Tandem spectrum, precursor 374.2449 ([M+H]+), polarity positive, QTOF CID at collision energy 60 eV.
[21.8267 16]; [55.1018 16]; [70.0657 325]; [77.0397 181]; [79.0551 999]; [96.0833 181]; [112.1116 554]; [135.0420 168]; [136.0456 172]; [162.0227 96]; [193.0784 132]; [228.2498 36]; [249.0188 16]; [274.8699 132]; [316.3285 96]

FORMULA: C21H31N3O3
PRECURSOR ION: C21H32N3O3+
FRAGMENTS: 112.1116 C7H14N+; 96.0833 C6H10N+; 79.0551 C6H7+; 77.0397 C6H5+; 70.0657 C4H8N+
DIAGNOSTIC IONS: 77.0397 = phenyl
SMILES: CC1CCN(CC2CCCN(C(=O)NCc3cccc4c3OCO4)C2)CC1
